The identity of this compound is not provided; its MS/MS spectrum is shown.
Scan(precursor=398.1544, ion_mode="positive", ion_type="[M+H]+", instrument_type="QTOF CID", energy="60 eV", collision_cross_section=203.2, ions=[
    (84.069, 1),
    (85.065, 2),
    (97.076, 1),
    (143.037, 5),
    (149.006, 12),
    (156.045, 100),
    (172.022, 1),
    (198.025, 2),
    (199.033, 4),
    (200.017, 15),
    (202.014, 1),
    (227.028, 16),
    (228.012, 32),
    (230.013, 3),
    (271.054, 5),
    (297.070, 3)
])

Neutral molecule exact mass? 397.1460. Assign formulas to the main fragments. 297.070 C16H13N2O2S+; 271.054 C14H11N2O2S+; 228.012 C12H6NO2S+; 227.028 C12H7N2OS+; 200.017 C11H6NOS+; 199.033 C11H7N2S+. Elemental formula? C21H23N3O3S. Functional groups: amide, tertiary amine, benzene ring, piperazine, furan, thiazole. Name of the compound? 1-[2-(1-benzofuran-2-yl)-1,3-thiazole-4-carbonyl]-4-[(oxolan-2-yl)methyl]piperazine. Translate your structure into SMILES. O=C(c1csc(-c2cc3ccccc3o2)n1)N1CCN(CC2CCCO2)CC1.
